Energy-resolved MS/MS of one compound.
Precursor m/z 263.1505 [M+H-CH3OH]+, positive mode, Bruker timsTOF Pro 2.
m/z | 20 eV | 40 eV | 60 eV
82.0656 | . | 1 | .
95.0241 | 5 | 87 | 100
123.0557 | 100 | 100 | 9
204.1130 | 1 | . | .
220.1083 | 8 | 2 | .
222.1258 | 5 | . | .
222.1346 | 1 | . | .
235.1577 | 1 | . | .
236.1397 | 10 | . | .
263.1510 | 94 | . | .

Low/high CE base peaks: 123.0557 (C6H7N2O+) / 95.0241 (C4H3N2O+).
Annotate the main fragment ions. 236.1397 C12H18N3O2+, 123.0557 C6H7N2O+, 95.0241 C4H3N2O+. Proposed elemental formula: C14H22N4O3. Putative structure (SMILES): CCn1cc(C(=O)N2CCCC2(COC)C(=O)NC)cn1.
